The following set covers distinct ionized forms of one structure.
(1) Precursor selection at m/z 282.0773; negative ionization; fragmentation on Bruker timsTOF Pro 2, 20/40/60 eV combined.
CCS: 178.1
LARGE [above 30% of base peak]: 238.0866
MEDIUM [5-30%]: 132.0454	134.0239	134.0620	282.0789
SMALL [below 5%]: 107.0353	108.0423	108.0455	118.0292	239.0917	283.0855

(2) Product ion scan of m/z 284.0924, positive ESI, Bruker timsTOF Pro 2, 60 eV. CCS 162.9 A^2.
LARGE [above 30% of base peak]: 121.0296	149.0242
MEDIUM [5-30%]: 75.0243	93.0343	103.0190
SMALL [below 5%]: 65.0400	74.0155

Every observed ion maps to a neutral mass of 283.0846 from 282.0773 as [M-H]-; 283.0851 from 284.0924 as [M+H]+.
What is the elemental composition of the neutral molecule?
C16H13NO4
Peak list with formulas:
from the [M-H]- precursor, 238.0866 C15H12NO2-, 134.0620 C8H8NO-, 134.0239 C7H4NO2-, 132.0454 C8H6NO-, 108.0455 C6H6NO-
Top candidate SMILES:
O1CCN(C(=O)c2cccc(C(=O)O)c2)c2ccccc21
